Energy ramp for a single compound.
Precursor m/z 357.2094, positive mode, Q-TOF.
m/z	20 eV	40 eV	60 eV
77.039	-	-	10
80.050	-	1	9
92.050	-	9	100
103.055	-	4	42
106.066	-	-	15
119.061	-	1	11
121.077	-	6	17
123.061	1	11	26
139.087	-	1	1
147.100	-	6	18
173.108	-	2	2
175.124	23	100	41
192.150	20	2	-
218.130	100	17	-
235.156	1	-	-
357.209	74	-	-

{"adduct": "[M+H]+", "fragments": "218.130 C12H16N3O+; 123.061 C8H8F+", "formula": "C20H25FN4O", "smiles": "CC(NC(=O)NC1CCN(Cc2ccncc2)CC1)c1ccccc1F"}
